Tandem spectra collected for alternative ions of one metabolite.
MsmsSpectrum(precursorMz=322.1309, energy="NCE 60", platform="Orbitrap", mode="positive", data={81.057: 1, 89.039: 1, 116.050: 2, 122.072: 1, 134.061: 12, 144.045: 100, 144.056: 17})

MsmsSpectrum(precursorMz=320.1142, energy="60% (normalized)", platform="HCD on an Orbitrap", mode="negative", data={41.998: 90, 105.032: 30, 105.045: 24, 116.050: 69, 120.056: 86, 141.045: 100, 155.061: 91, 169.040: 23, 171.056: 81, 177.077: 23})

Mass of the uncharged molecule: 321.1236 from 322.1309 as [M+H]+, 321.1215 from 320.1142 as [M-H]-.
formula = C17H15N5O2
fragments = from the [M+H]+ precursor, 144.056 C8H6N3+; 144.045 C9H6NO+
smiles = Cn1cccc1-c1noc(CNC(=O)c2ccc3[nH]ccc3c2)n1
